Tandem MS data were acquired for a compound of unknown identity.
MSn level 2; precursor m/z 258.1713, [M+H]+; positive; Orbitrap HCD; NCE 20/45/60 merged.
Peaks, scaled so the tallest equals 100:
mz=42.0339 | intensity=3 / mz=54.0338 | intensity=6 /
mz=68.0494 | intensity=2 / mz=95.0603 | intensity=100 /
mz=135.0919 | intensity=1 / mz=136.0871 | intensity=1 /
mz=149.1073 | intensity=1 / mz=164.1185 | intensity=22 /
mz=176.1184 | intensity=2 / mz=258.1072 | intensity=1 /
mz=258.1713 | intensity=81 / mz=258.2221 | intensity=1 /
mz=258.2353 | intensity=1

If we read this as [M+H]+, the neutral should be 258.1713 - 1.0073 = 257.1640 Da.
How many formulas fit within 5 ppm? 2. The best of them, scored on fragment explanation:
C14H19N5 -0.1 ppm, 100%
C11H20FN5O -4.5 ppm, 98%
Fragment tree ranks C14H19N5 first (-0.1 ppm, RDBE 8).
Breaking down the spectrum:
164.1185 C9H14N3+, loss of C5H6N2
95.0603 C5H7N2+, loss of C9H13N3
Substructure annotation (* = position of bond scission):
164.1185 *Nc1nc(C)nc2c1CCCC2
95.0603 *Cc1cnn(C)c1
The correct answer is 2-methyl-N-[(1-methyl-1H-pyrazol-4-yl)methyl]-5,6,7,8-tetrahydroquinazolin-4-amine, C14H19N5, SMILES Cc1nc2c(c(NCc3cnn(C)c3)n1)CCCC2.
